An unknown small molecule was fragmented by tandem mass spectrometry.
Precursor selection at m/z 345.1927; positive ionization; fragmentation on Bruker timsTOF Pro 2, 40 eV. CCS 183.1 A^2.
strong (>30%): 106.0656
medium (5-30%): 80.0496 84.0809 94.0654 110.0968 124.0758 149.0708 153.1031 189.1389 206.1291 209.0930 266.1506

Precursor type [M+H]+; M(neutral) = 345.1927 - 1.0073 = 344.1854 Da.
How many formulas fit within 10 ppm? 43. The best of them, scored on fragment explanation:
C15H25FN4O4 -1.6 ppm, 100%
C18H24N4O3 +1.7 ppm, 100%
C13H25ClN8O +4.2 ppm, 100%
C12H25N8O2P +4.7 ppm, 100%
C11H21FN10O2 +6.2 ppm, 100%
Candidate C18H24N4O3 preferred (+1.7 ppm, RDBE 9); candidates such as C15H25FN4O4 achieve the same coverage only with more heteroatom kinds.
Assigned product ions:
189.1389 C12H17N2+, loss of C6H8N2O3
106.0656 C7H8N+, loss of C11H17N3O3
94.0654 C6H8N+, loss of C12H17N3O3
84.0809 C5H10N+, loss of C13H15N3O3; tetrahydropyridinium (piperidine type)
80.0496 C5H6N+, loss of C13H19N3O3
Proposed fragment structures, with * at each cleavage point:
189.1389 *C1CCN(C(C)c2ccncc2)CC1
106.0656 *C(C)c1ccncc1
94.0654 *C(*)c1ccncc1
84.0809 *C1CCN(*)CC1
Confirmed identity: 3-(methoxymethyl)-N-{1-[1-(pyridin-4-yl)ethyl]piperidin-4-yl}-1,2-oxazole-4-carboxamide, C18H24N4O3, o1cc(C(=O)NC2CCN(C(C)c3ccncc3)CC2)c(COC)n1
